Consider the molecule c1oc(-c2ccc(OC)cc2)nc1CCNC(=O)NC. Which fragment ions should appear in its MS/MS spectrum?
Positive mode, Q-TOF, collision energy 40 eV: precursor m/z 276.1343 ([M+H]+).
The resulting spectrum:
Mass;Height [%];annotation
135.045;100;
134.061;93;C8H8NO+
147.081;29;
174.092;29;C11H12NO+
190.087;23;C11H12NO2+
133.064;16;
91.055;13;C7H7+
245.093;13;C13H13N2O3+
202.087;12;C12H12NO2+
159.069;10;C10H9NO+
131.073;9;C9H9N+
217.099;6;C12H13N2O2+
CCS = 161.2
